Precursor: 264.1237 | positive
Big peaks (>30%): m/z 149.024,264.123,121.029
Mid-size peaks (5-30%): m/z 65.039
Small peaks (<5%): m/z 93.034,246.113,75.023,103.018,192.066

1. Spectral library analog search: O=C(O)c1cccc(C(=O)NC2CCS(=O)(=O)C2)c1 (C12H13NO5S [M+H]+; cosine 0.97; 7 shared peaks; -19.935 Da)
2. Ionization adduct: [M+H]+
3. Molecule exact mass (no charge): 263.1158
4. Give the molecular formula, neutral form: C14H17NO4
5. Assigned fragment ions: 149.024 C8H5O3+, 121.029 C7H5O2+, 93.034 C6H5O+, 65.039 C5H5+
6. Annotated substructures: carboxylic acid, amide, benzene ring
7. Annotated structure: CN(CC1CCOC1)C(=O)c1cccc(C(=O)O)c1
8. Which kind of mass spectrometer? Bruker timsTOF Pro 2
9. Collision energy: stepped 20/40/60 eV
10. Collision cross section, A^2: 160.4
